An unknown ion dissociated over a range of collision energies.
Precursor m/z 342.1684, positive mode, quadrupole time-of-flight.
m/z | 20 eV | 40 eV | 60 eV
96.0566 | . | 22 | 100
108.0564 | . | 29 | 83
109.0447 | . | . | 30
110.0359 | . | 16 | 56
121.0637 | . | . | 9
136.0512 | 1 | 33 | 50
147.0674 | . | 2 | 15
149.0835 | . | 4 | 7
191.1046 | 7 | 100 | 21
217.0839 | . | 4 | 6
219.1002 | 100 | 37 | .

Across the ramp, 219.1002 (C9H11N6O+) is the base peak at the low end and 96.0566 (C4H6N3+) at the high end.
Question: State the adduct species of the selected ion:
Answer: [M+H]+
Question: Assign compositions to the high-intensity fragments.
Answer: 219.1002 C9H11N6O+; 191.1046 C8H11N6+; 136.0512 C6H6N3O+; 108.0564 C5H6N3+; 96.0566 C4H6N3+
Question: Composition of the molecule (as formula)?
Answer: C16H19N7O2
Question: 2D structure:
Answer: COc1ccccc1NC(=O)c1c(C)n[nH]c1NCc1cnn(C)n1
